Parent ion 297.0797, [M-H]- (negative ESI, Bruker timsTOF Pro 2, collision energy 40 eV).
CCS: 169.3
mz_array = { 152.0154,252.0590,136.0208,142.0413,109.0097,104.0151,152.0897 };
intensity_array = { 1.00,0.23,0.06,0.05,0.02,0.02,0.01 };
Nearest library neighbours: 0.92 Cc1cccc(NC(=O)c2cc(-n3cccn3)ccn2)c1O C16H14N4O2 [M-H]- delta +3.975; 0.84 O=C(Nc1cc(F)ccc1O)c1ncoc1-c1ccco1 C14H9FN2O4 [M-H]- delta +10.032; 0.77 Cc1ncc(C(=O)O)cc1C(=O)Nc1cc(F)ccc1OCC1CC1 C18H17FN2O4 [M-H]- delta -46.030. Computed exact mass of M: 298.0866. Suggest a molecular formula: C15H11FN4O2. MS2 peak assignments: 152.0154 C7H3FNO2-, 142.0413 C8H4N3-, 136.0208 C7H3FNO-. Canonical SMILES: O=C(Nc1cc(F)ccc1O)c1cc(-n2cccn2)ccn1.
